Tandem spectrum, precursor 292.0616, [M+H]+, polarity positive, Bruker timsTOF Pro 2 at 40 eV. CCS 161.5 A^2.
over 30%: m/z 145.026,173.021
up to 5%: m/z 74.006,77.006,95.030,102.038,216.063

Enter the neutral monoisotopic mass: 291.0541. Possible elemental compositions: C12H12F3NO2S (+0.8 ppm), C6H12ClF2N5O4 (-0.9 ppm), C11H11F2NO6 (-3.8 ppm), C17H10ClN3 (-6.9 ppm), C7H15FNO8P (+8.2 ppm); 48 CHNOPSFCl formulas within 10 ppm. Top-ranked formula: C12H12F3NO2S. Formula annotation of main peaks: 216.063 C10H9F3NO+; 173.021 C8H4F3O+; 145.026 C7H4F3+. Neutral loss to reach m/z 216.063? C2H4OS. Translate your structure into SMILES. O=C(c1ccc(C(F)(F)F)cc1)N1CCS(=O)CC1.
